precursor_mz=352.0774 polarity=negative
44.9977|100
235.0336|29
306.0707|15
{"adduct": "[M+HCOO]-", "formula": "C14H14FN3O2S", "fragments": "306.0707 C14H13FN3O2S-", "smiles": "CCNC(=O)c1nc(C(=O)NCc2ccccc2F)cs1", "instrument": "Orbitrap ID-X", "collision_energy": "NCE 15"}
